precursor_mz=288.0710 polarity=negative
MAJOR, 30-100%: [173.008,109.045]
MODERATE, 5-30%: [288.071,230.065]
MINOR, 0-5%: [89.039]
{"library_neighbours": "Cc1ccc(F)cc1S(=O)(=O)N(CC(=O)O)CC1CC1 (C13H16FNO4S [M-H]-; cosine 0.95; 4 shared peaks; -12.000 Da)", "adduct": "[M-H]-", "neutral_mass": "289.0784", "candidate_formulas": "C12H16FNO4S (-0.5 ppm), C9H14F3NO6 (+3.3 ppm), C9H17F2NO5S (-4.4 ppm); 37 CHNOPSFCl formulas within 10 ppm", "formula": "C12H16FNO4S", "fragments": "230.065 C10H13FNO2S-, 173.008 C7H6FO2S-, 109.045 C7H6F-, 89.039 C7H5-", "smiles": "CCCN(CC(=O)O)S(=O)(=O)c1ccc(F)cc1C", "instrument": "Bruker timsTOF Pro 2", "collision_energy": "20/40/60 eV combined", "ccs": "172.8"}
